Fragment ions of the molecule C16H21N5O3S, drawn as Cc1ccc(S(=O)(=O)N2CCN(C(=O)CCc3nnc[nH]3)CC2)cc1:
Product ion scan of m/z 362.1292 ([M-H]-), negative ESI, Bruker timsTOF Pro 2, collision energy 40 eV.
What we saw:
DOMINANT (above 30% of base peak): 122.036; 155.018; 170.028; 239.085
INTERMEDIATE (5-30%): 94.041; 165.079
